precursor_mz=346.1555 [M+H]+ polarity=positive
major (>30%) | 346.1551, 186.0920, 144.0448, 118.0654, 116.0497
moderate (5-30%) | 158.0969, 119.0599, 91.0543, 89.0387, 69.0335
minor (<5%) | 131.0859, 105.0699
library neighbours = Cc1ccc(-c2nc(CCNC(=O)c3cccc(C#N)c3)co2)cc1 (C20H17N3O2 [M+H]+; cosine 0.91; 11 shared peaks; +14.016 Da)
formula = C21H19N3O2
rdbe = 14
smiles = Cc1ccc(-c2nc(CCNC(=O)c3cc(C#N)ccc3C)co2)cc1
instrument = Bruker timsTOF Pro 2
collision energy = 20/40/60 eV combined
ccs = 189.6
